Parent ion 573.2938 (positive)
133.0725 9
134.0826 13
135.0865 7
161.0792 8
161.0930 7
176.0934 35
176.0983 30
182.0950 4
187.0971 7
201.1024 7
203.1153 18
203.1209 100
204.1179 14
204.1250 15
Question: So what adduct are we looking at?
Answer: [2M+H]+
Question: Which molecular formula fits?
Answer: C15H18N4O2
Question: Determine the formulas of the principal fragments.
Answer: 201.1024 C12H13N2O+
Question: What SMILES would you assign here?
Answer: CC(=O)N1CCc2cc(NC(C)c3nc(C)no3)ccc21
Question: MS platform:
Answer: Bruker timsTOF Pro 2
Question: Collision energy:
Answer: 60 eV
Question: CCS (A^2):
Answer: 238.4
